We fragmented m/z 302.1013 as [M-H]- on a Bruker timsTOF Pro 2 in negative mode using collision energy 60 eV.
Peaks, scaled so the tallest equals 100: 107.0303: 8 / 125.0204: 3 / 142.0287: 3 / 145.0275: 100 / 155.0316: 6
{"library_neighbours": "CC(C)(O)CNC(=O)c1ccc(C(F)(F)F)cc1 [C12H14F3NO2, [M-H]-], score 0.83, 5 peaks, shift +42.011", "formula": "C14H16F3NO3", "precursor_ion": "C14H15F3NO3-", "rdbe": "6", "smiles": "O=C(NCC1(O)CCOCC1)c1ccc(C(F)(F)F)cc1"}
